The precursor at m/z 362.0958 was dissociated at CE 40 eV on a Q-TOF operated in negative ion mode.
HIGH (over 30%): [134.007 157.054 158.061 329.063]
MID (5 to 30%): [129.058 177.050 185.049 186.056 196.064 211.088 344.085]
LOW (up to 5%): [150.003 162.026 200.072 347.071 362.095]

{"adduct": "[M-H]-", "neutral_mass": "363.1041", "precursor_ion": "C20H16N3O2S-", "fragments": "329.063 C19H11N3OS-; 158.061 C10H8NO-; 157.054 C10H7NO-", "formula": "C20H17N3O2S", "rdbe": "14", "groups": "amide, benzene ring, pyridine, thiazole", "smiles": "Cc1ccc2ncc(C(=O)N(C)Cc3nc4ccccc4s3)c(O)c2c1", "name": "N-[(1,3-benzothiazol-2-yl)methyl]-4-hydroxy-N,6-dimethylquinoline-3-carboxamide"}
